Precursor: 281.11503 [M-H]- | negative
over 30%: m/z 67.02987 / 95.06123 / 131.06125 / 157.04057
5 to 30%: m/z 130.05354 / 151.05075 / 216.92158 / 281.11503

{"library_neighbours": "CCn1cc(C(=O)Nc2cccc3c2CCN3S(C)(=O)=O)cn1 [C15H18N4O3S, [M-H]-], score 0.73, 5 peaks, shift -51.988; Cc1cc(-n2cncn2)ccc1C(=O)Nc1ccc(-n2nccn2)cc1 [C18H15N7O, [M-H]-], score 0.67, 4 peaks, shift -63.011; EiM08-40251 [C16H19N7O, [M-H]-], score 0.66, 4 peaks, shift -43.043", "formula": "C14H14N6O", "smiles": "CCn1cc(C(=O)Nc2ccc(-n3ccnn3)cc2)cn1", "instrument": "Orbitrap ID-X", "collision_energy": "30% (normalized)"}
